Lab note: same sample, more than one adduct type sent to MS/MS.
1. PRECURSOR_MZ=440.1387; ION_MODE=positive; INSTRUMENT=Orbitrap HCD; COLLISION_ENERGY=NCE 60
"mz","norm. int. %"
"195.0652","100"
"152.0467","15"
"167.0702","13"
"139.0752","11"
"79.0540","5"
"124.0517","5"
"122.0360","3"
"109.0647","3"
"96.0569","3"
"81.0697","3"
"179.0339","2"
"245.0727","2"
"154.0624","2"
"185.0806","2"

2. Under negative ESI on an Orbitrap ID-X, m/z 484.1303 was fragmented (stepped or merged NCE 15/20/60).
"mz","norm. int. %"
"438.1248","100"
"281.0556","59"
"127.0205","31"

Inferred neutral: 439.1314 from 440.1387 as [M+H]+; 439.1321 from 484.1303 as [M+HCOO]-
Q: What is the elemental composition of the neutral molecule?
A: C21H21N5O4S
Q: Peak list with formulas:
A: from the [M+H]+ precursor, 195.0652 C10H11O4+, 167.0702 C9H11O3+, 152.0467 C8H8O3+, 139.0752 C8H11O2+, 79.0540 C6H7+
Q: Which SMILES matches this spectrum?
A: CCc1nnc2sc(-c3ccc(NC(=O)c4cc(OC)c(OC)c(OC)c4)cc3)nn12
